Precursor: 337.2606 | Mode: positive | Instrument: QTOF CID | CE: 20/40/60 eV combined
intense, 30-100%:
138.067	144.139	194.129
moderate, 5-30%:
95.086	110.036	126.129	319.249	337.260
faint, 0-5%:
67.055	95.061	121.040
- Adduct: [M+H]+
- Monoisotopic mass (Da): 336.2525
- What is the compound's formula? C18H32N4O2
- Major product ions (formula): 194.129 C10H16N3O+, 144.139 C8H18NO+, 138.067 C6H8N3O+, 126.129 C8H16N+, 95.086 C7H11+
- functional_groups: alcohol; urea; pyrazole
- Elucidated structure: CCc1c(NC(=O)N(C)CC2CCCCC2O)cnn1CC(C)C
